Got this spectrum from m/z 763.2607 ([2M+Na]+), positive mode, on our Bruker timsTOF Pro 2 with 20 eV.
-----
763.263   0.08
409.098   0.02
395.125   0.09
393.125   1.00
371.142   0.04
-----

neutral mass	370.1351
formula	C20H22N2O3S
precursor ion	C40H44N4NaO6S2+
